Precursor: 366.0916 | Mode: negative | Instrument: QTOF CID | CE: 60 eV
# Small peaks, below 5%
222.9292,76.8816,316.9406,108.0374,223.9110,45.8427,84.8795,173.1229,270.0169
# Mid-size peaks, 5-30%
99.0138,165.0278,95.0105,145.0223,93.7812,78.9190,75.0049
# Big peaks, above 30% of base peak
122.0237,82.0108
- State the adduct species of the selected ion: [M+HCOO]-
- What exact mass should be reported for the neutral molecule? 321.0936
- Formula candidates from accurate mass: C12H14F3N3O4 (-0.8 ppm), C16H17FNO3P (+1.2 ppm), C19H16NO2P (+4.8 ppm), C8H16FN9S2 (-6.3 ppm), C10H22ClF2N3S2 (+6.9 ppm); 63 CHNOPSFCl formulas within 10 ppm
- Composition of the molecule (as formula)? C12H14F3N3O4
- Identify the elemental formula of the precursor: C13H15F3N3O6-
- What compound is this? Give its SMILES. O=C(NCc1ccc(C(N)=O)o1)N1CC(OC)(C(F)(F)F)C1
